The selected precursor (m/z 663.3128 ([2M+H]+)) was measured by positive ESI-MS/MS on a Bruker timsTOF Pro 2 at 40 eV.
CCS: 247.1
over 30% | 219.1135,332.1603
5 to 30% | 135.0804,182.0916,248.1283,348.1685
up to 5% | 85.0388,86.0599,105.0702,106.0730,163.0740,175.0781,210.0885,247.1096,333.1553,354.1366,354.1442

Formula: C17H21N3O4
Smiles: CCc1ccc(OCC(=O)N2CCOCC2c2nnc(C)o2)cc1
